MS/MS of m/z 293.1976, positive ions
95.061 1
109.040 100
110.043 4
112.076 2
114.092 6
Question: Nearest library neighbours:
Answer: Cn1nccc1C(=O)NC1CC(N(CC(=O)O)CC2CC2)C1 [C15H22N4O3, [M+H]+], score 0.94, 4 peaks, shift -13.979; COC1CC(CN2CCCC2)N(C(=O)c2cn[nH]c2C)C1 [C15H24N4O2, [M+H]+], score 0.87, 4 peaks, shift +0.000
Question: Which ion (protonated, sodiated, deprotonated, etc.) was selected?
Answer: [M+H]+
Question: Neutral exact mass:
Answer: 292.1899
Question: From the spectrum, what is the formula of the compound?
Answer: C15H24N4O2
Question: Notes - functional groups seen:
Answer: amide, tertiary amine, morpholine, pyrazole
Question: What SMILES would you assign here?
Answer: CN1CCOC(CN(CC2CC2)C(=O)c2cnn(C)c2)C1
Question: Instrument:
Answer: Bruker timsTOF Pro 2
Question: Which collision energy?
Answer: 40 eV
Question: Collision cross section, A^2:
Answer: 169.4
